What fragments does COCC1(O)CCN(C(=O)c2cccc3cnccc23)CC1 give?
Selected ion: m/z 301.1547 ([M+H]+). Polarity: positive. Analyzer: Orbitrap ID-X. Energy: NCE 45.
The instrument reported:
30-100%: 158.0601
5-30%: 301.1553 156.0445 130.0652
0-5%: 126.0914
